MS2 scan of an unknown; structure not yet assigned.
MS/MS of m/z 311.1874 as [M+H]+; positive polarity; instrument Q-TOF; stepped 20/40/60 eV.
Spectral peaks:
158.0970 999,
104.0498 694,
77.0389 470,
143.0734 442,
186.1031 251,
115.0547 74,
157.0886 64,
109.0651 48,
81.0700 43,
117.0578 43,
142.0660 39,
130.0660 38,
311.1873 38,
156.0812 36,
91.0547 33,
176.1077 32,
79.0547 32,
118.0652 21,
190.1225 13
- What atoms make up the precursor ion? C18H23N4O+
- Chemical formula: C18H22N4O
- Substructures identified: amide, benzene ring
- Best-matching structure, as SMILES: CC(C)(NC(=O)C1C2CCCC21)c1cn(-c2ccccc2)nn1
